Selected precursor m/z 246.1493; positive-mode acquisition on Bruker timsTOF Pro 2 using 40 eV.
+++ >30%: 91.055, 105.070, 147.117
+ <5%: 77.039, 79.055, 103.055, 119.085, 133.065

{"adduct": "[M+H-NH3]+", "formula": "C15H22N2O2", "fragments": "147.117 C11H15+; 133.065 C9H9O+; 105.070 C8H9+; 103.055 C8H7+; 91.055 C7H7+", "diagnostic_ions": "91.055 = benzyl/tropylium", "rdbe": "6", "groups": "amide, benzene ring", "smiles": "CC(C)Cc1ccc(CC(=O)N(C)CC(N)=O)cc1"}
